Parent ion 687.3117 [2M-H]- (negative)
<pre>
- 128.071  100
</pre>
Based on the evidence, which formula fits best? C16H20N6O3
Product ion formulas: 128.071 C6H10NO2-
Canonical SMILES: Cc1cc(C)nc(-n2nccc2NC(=O)N2CCC(C)(C(=O)O)C2)n1
MS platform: Bruker timsTOF Pro 2
CE: 60 eV
Collision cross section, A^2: 242.1
